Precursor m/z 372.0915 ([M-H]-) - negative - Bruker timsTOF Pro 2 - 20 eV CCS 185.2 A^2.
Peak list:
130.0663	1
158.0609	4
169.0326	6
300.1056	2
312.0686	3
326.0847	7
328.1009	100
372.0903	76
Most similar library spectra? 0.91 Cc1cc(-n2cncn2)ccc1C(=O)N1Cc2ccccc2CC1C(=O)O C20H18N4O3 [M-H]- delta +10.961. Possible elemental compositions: C19H19NO5S (+1.0 ppm), C14H17ClF5N3O (+2.0 ppm), C14H20ClF4N3S (-4.0 ppm), C14H23ClF2NO4P (-9.0 ppm); 115 CHNOPSFCl formulas within 10 ppm. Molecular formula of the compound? C19H19NO5S. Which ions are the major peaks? 328.1009 C18H18NO3S-, 326.0847 C18H16NO3S-, 169.0326 C8H9O2S-. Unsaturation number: 11. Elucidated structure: Cc1ccc(S(C)(=O)=O)cc1C(=O)N1Cc2ccccc2CC1C(=O)O.
